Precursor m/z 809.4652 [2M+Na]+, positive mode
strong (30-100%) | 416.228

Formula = C19H31N5O4
Rdbe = 7
Instrument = Bruker timsTOF Pro 2
Collision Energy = 40 eV
Ccs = 278.9
